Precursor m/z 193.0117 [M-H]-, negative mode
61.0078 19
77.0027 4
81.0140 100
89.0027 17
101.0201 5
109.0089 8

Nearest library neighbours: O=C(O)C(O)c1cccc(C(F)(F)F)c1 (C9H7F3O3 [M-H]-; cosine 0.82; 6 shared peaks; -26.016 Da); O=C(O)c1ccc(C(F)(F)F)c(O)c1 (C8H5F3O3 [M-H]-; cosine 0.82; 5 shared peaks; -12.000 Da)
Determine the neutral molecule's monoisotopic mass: 194.0191
Formula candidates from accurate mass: C13H6S (-0.2 ppm), C7H5F3O3 (-0.5 ppm), C5H10N2O2S2 (+3.1 ppm)
Which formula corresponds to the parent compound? C7H5F3O3
Can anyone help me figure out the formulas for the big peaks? 109.0089 C6H2FO-; 89.0027 C6HO-; 61.0078 C5H-
Candidate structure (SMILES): FC(F)(F)c1coc(CC(=O)O)c1
MS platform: Orbitrap ID-X
Energy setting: NCE 60
